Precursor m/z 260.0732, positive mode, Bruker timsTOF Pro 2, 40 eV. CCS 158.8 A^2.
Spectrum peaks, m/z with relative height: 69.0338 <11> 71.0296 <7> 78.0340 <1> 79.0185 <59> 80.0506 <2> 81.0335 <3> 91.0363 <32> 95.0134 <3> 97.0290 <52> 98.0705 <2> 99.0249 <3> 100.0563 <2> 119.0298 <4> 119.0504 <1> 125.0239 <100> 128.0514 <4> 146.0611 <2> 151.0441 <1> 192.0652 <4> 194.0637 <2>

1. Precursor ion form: [M+H]+
2. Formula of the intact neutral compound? C11H11F2NO4
3. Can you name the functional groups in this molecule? carboxylic acid, amide, furan
4. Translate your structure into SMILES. CC1(C(=O)NCc2ccc(C(=O)O)o2)CC1(F)F
5. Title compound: 5-{[(2,2-difluoro-1-methylcyclopropyl)formamido]methyl}furan-2-carboxylic acid
